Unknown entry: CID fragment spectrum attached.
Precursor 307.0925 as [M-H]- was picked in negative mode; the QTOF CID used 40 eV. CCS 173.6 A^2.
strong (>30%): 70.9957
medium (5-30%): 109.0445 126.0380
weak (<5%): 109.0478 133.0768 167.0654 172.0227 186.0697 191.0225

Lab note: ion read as [M-H]-, so M = 307.0925 + 1.0073 = 308.0998 Da.
formula_candidates=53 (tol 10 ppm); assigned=C15H17FN2O2S; error=+1.0 ppm; rdbe=8
Which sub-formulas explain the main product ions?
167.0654 C8H11N2S-, loss of C7H5FO2
126.0380 C6H8NS-, loss of C9H8FNO2
Possible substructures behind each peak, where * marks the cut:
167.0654 *CN(C)Cc1csc(CC)n1
126.0380 *Cc1csc(CC)n1
Answer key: 2-({[(2-ethyl-1,3-thiazol-4-yl)methyl](methyl)amino}methyl)-5-fluorobenzoic acid (C15H17FN2O2S); SMILES CCc1nc(CN(C)Cc2ccc(F)cc2C(=O)O)cs1
